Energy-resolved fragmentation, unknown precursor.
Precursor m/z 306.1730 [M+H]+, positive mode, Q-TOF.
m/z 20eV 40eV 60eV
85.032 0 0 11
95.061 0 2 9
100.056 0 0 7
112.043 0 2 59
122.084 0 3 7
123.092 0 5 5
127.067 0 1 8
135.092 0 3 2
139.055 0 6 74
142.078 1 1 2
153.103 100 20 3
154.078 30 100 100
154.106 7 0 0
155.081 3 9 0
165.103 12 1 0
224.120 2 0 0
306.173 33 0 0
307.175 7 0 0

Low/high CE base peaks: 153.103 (C8H13N2O+) / 154.078 (C7H9FN3+).
Formula: C15H20FN5O
Smiles: CCc1ncnc(NCC2CCOC2c2ccnn2C)c1F
